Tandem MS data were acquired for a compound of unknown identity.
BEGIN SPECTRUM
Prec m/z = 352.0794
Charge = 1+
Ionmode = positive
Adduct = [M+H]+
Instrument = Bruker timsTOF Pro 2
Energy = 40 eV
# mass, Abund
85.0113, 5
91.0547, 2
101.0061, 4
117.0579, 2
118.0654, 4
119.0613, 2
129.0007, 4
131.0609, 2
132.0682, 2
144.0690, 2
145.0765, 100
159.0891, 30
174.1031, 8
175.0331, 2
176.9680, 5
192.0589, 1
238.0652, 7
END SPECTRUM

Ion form [M+H]+; neutral M computed as 352.0794 - 1.0073 = 351.0721.
The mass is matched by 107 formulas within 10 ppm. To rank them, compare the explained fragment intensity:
C12H18FN3O4S2 -0.4 ppm, 100%
C10H12F3N7O2S -1.2 ppm, 100%
C13H22NO4PS2 -1.9 ppm, 100%
C15H17N3O3S2 +2.8 ppm, 100%
Equal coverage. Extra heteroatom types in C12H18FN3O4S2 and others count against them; C15H17N3O3S2 stands (+2.8 ppm, RDBE 9).
So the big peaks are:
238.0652 C10H12N3O2S+, loss of C5H6OS
176.9680 C5H5O3S2+, loss of C10H13N3
174.1031 C10H12N3+, loss of C5H6O3S2
145.0765 C9H9N2+, loss of C6H9NO3S2
101.0061 C4H5OS+, loss of C11H13N3O2S
85.0113 C4H5S+, loss of C11H13N3O3S
Parts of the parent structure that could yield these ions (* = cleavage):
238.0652 *S(=O)(=O)NCCc1nn(C)c2ccccc12
176.9680 *S(=O)(=O)c1sccc1OC
174.1031 *NCCc1nn(C)c2ccccc12
145.0765 *Cc1nn(C)c2ccccc12
Confirmed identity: 3-methoxy-N-[2-(1-methyl-1H-indazol-3-yl)ethyl]thiophene-2-sulfonamide, C15H17N3O3S2, COc1ccsc1S(=O)(=O)NCCc1nn(C)c2ccccc12
